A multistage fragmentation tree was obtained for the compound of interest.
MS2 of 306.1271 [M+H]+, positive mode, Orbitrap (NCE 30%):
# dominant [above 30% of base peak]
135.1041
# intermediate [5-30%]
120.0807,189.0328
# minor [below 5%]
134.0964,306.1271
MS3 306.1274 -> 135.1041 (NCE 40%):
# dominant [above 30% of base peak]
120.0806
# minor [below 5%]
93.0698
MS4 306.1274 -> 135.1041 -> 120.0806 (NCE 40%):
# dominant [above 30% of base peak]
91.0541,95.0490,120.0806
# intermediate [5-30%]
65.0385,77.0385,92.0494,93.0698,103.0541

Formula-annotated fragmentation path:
C15H20N3O2S+ -(C6H7N2O2S)-> C9H13N+ -(CH3)-> C8H10N+
{"formula": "C15H19N3O2S", "smiles": "CCc1cccc(C)c1NS(=O)(=O)c1cnc2n1CCC2"}
